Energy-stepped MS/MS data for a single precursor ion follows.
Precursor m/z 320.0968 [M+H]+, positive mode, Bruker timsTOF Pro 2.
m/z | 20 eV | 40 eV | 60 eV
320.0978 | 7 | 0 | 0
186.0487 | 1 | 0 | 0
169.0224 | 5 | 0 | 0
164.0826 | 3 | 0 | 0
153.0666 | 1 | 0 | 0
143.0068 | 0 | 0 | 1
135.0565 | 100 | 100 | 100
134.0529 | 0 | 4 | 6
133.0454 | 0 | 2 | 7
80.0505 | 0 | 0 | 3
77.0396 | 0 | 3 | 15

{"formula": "C16H15ClFN3O", "smiles": "O=C(NC1CC1c1ccc(Cl)c(F)c1)c1n[nH]c2c1CCC2", "name": "N-[(1R,2S)-2-(4-chloro-3-fluorophenyl)cyclopropyl]-1H,4H,5H,6H-cyclopenta[c]pyrazole-3-carboxamide"}
